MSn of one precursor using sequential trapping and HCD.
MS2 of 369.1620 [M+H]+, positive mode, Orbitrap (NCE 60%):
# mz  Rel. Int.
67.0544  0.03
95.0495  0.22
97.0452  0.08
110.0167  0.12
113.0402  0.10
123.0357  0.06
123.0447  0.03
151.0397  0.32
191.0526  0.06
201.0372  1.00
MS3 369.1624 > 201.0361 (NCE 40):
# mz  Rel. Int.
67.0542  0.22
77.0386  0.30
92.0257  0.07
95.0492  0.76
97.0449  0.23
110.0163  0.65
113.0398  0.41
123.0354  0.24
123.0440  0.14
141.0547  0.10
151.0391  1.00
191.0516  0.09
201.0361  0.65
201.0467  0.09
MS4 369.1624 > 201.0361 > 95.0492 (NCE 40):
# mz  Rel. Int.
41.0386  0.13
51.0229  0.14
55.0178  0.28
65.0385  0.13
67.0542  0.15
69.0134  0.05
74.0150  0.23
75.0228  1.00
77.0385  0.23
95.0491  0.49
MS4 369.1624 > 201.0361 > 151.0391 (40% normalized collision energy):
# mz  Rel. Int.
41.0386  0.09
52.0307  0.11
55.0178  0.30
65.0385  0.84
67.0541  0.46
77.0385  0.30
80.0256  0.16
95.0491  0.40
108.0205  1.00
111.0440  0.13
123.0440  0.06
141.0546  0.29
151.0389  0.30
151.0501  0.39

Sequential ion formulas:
C18H23F2N2O4+ -(C9H16N2O)-> C9H7F2O3+ -(C3F2O2)-> C6H7O+
C18H23F2N2O4+ -(C9H16N2O)-> C9H7F2O3+ -(CF2)-> C8H7O3+
{"formula": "C18H22F2N2O4", "smiles": "COc1ccc(C(=O)N2CCC(NC(=O)C3CC3)CC2)cc1OC(F)F"}
